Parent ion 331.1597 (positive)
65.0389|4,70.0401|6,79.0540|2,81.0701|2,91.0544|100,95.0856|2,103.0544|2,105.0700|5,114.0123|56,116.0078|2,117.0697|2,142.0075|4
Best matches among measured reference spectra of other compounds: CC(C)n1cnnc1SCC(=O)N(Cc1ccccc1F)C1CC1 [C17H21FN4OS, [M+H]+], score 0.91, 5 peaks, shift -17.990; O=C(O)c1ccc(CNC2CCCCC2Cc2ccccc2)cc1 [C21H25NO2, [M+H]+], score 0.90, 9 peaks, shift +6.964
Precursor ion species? [M+H]+
Identify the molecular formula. C17H22N4OS
Is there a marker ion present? 91.0544 = benzyl/tropylium
Structure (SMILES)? c1ccccc1CC1CCCCC1NC(=O)CSc1nnc[nH]1
Instrument: Bruker timsTOF Pro 2
CE: 60 eV
Collision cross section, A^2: 179.0
